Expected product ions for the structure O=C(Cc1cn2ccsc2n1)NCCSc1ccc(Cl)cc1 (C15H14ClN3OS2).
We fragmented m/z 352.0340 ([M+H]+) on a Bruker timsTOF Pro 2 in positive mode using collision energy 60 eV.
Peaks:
Peak m/z: 99.000 108.004 110.006 111.002 135.027 136.010 136.035 137.017 142.972 165.012
rel. int.: 3 19 3 35 3 3 4 100 48 3
Ion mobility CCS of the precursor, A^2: 171.3
